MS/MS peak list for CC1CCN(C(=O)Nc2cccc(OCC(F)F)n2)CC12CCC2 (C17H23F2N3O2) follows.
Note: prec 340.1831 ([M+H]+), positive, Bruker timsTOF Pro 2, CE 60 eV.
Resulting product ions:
strong (>30%): 81.0705 91.0297 94.0294 119.0249 137.0355 158.0422 201.0480
medium (5-30%): 77.0393 79.0551 93.0215 93.0703 95.0861 96.0812 100.0762 108.0326 110.0478 110.0981 136.0276 138.1286 181.0418
CCS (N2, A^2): 182.7
